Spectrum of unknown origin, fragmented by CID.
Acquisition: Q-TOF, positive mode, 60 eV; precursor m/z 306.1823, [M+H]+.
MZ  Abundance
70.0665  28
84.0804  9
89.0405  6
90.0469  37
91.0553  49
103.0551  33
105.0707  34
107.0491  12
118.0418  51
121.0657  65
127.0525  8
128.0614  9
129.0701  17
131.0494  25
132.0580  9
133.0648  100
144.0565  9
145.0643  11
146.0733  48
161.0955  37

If [M+H]+ is correct, the neutral compound is 306.1823 - 1.0073 = 305.1750 Da.
17 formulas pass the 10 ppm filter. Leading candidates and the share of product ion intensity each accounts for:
C16H23N3O3 +3.5 ppm, 98%
C14H20FN7 -4.6 ppm, 69%
C11H21F2N7O -8.3 ppm, 75%
C9H20FN9O2 +8.6 ppm, 78%
C21H23NO -9.6 ppm, 98%
Explained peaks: C16H23N3O3 ties C21H23NO. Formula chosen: C16H23N3O3 (+3.5 ppm, RDBE 7).
Identify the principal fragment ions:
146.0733 C8H8N3+, loss of C8H16O3
133.0648 C9H9O+, loss of C7H15N3O2
121.0657 C8H9O+, loss of C8H15N3O2
118.0418 C6H4N3+, loss of C10H20O3
91.0553 C7H7+, loss of C9H17N3O3; benzyl/tropylium
Record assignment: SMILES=COc1cccc(C2CCN(CCC(=O)NC(N)=O)CC2)c1; formula=C16H23N3O3
